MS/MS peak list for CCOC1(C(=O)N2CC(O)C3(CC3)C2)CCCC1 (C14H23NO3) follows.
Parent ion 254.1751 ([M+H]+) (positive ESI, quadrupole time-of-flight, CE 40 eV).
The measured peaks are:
msms:
- [95.049, 100, "C6H7O+"]
- [96.081, 67, "C6H10N+"]
- [85.065, 42, "C5H9O+"]
- [77.039, 30, "C6H5+"]
- [67.055, 29, "C5H7+"]
- [79.055, 29, "C6H7+"]
- [94.066, 21, "C6H8N+"]
- [180.139, 11, "C11H18NO+"]
- [113.097, 11, "C7H13O+"]
- [68.050, 7, "C4H6N+"]
- [152.107, 6, "C9H14NO+"]
- [65.039, 5, "C5H5+"]
CCS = 158.7
